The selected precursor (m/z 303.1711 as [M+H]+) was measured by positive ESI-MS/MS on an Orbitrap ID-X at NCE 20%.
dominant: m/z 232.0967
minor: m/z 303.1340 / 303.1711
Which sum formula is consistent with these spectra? C17H22N2O3. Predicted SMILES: COc1ccc(OC)c2c(=O)c(CN3CCCC3)c(C)[nH]c12. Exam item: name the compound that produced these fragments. 5,8-dimethoxy-2-methyl-3-(1-pyrrolidinylmethyl)-4-quinolinol.
